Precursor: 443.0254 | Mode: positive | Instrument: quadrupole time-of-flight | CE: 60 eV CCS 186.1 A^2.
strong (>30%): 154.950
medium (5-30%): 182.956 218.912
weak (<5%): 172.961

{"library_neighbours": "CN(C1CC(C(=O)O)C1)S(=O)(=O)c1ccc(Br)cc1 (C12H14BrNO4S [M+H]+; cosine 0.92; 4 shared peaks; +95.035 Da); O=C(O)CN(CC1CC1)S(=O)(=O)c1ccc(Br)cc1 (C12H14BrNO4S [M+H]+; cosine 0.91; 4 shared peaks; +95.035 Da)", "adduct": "[M+H]+", "neutral_mass": "442.0174", "formula": "C15H18BrF3N2O3S", "smiles": "c1(Br)ccc(S(=O)(=O)N(C)CC(=O)N2CCCC(C(F)(F)F)C2)cc1", "name": "4-bromo-N-methyl-N-{2-oxo-2-[3-(trifluoromethyl)piperidin-1-yl]ethyl}benzene-1-sulfonamide"}
